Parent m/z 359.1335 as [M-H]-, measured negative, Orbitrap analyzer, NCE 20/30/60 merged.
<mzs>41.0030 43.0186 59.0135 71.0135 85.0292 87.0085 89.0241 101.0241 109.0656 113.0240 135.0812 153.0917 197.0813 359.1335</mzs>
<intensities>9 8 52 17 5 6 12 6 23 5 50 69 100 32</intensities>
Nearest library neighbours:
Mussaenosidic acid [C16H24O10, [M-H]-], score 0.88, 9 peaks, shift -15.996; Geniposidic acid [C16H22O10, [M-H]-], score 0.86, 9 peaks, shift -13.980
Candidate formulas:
C13H30ClN2O3PS (+1.2 ppm), C18H18F2N4O2 (+2.8 ppm), C14H23F3O7 (+3.3 ppm), C16H24O9 (-3.5 ppm); 43 CHNOPSFCl formulas within 5 ppm
Anyone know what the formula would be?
C16H24O9
Fragmentation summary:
197.0813 C10H13O4-, 153.0917 C9H13O2-, 135.0812 C9H11O-, 109.0656 C7H9O-, 89.0241 C3H5O3-, 71.0135 C3H3O2-, 59.0135 C2H3O2-, 41.0030 C2HO-
From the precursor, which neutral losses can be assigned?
C6H10O5 (an anhydrohexose) to 197.0813
Chemotaxonomic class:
Prenol lipids / Terpene glycosides
Tentative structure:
CC1CCC2C(C(=O)O)=COC(OC3OC(CO)C(O)C(O)C3O)C12
Reported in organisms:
Argylia radiata, Nepeta cataria and others
